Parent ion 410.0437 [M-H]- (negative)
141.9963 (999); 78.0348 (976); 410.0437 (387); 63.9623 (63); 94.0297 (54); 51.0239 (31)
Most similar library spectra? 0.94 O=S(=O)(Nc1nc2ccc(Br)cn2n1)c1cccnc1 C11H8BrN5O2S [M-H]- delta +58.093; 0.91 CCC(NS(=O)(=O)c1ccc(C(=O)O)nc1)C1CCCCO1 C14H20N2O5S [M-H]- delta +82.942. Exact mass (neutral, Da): 411.0511. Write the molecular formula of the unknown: C20H14FN3O2S2. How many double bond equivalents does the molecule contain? 15. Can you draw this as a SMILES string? c1(-c2nc(-c3ccccc3NS(=O)(=O)c3cccnc3)cs2)ccccc1F. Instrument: Orbitrap ID-X, MSn scans merged into one pseudo-MS2. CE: NCE 20/40/45/60 merged.
